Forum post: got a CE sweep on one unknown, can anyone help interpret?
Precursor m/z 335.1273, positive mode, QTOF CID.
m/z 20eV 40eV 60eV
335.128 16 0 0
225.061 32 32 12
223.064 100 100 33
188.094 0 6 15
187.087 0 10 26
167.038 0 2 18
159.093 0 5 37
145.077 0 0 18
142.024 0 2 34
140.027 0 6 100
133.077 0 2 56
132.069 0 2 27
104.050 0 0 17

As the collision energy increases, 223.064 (C11H12ClN2O+) gives way to 140.027 (C7H7ClN+) as the dominant ion.
1. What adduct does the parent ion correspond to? [M+H]+
2. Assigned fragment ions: 223.064 C11H12ClN2O+; 187.087 C11H11N2O+; 167.038 C8H8ClN2+; 145.077 C9H9N2+; 140.027 C7H7ClN+; 133.077 C8H9N2+; 132.069 C8H8N2+; 104.050 C7H6N+
3. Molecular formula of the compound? C16H19ClN4O2
4. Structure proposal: CCCc1noc(CNc2cc(N3CCCC3=O)ccc2Cl)n1
